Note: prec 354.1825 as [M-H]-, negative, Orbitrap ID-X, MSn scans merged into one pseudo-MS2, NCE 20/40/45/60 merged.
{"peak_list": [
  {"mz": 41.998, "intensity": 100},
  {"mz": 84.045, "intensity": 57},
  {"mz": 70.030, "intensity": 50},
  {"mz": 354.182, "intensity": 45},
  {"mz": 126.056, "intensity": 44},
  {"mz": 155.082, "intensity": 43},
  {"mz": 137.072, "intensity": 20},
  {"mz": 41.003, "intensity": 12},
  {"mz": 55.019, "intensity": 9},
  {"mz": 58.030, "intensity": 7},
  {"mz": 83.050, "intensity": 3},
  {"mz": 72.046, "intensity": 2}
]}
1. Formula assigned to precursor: C20H24N3O3-
2. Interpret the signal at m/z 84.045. C4H6NO-
3. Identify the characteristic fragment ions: 41.998 = cyanate
4. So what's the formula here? C20H25N3O3
5. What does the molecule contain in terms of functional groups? amide; lactam; benzene ring
6. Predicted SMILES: CC1(C(=O)NC2CC(=O)N(C3CC3c3ccccc3)C2)CCC(=O)NC1
